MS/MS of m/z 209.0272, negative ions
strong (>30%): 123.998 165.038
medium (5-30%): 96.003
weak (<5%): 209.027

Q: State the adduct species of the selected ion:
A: [M-H]-
Q: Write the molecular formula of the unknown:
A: C10H10O3S
Q: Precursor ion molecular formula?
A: C10H9O3S-
Q: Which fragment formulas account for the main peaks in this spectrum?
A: 165.038 C9H9OS-, 123.998 C6H4OS-, 96.003 C5H4S-
Q: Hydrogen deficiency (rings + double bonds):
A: 6
Q: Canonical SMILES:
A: O=C(O)CC1CSc2ccccc2O1
Q: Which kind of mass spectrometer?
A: Orbitrap ID-X
Q: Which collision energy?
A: stepped or merged NCE 15/20/60
